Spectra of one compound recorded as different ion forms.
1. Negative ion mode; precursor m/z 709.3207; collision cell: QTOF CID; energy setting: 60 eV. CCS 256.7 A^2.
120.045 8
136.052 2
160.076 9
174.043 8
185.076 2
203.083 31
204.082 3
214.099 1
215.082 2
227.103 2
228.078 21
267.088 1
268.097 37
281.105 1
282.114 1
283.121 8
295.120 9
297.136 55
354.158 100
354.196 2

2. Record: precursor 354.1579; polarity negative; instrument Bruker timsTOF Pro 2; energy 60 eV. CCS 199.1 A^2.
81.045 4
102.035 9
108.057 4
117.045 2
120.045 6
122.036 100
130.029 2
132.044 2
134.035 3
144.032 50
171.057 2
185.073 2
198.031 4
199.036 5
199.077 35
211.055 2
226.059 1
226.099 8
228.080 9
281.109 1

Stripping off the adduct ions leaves 355.1640 from 709.3207 as [2M-H]-; 355.1652 from 354.1579 as [M-H]-.
- Candidate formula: C18H21N5O3
- Main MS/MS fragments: from the [2M-H]- precursor, 354.158 C18H20N5O3-, 297.136 C16H17N4O2-, 295.120 C16H15N4O2-, 228.078 C12H10N3O2-, 203.083 C11H11N2O2-
- Compound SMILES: N(C(=O)c1cccc(C(=O)NC2CC2)c1)c1cc(C)n(CC(=O)NC)n1
